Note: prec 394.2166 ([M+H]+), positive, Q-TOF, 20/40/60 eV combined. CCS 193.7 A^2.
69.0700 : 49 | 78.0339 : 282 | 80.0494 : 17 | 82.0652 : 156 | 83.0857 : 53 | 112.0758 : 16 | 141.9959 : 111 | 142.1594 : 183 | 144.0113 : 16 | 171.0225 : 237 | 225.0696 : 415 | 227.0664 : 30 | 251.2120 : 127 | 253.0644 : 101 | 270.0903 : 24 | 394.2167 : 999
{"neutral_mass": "393.2086", "candidate_formulas": "C20H28F5NO (+0.6 ppm), C18H25F2N7O (+1.2 ppm), C20H31N3O3S (+1.8 ppm), C10H26F3N9O4 (+8.5 ppm); 57 CHNOPSFCl formulas within 10 ppm", "formula": "C20H31N3O3S", "fragments": "171.0225 C6H7N2O2S+; 142.1594 C9H20N+; 78.0339 C5H4N+", "rdbe": "7", "smiles": "CCC(C)(C)C1CCCN1C(=O)C1CCN(S(=O)(=O)c2cccnc2)CC1"}
